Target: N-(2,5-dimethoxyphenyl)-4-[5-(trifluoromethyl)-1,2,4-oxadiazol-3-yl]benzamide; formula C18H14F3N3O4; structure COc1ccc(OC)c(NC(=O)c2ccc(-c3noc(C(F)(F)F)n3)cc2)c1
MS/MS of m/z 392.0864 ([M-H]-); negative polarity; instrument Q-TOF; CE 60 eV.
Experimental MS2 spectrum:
strong (>30%): 136.997 [C3F3N2O-]
medium (5-30%): 68.994 132.033 142.042 150.106
CCS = 192.8
